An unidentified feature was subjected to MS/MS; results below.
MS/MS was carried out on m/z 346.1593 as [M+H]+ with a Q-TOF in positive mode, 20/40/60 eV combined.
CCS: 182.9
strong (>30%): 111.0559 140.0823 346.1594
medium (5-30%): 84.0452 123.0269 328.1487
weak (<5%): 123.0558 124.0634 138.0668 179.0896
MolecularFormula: C18H23N3O2S. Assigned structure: Cc1cc(=O)[nH]c(CNC(=O)CSc2ccc(C(C)(C)C)cc2)n1. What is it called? 2-[(4-tert-butylphenyl)sulfanyl]-N-[(4-methyl-6-oxo-1,6-dihydropyrimidin-2-yl)methyl]acetamide.
